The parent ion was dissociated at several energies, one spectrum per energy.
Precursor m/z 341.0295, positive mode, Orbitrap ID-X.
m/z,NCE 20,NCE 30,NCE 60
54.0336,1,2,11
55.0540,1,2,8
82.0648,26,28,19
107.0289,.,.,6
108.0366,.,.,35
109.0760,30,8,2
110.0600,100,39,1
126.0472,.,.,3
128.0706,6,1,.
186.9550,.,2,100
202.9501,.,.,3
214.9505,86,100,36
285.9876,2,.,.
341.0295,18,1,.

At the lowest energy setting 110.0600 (C6H8NO+) is the base peak; at the highest, 186.9550 (C7H5BrF+) is.
- Ion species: [M+H]+
- Main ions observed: 214.9505 C8H5BrFO+, 186.9550 C7H5BrF+, 110.0600 C6H8NO+, 109.0760 C6H9N2+, 108.0366 C7H5F+, 82.0648 C5H8N+, 54.0336 C3H4N+
- Empirical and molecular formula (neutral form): C14H14BrFN2O2
- What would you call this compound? 3-bromo-N-[(2-ethyl-1,3-oxazol-4-yl)methyl]-5-fluoro-2-methylbenzamide
- Annotation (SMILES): CCc1nc(CNC(=O)c2cc(F)cc(Br)c2C)co1
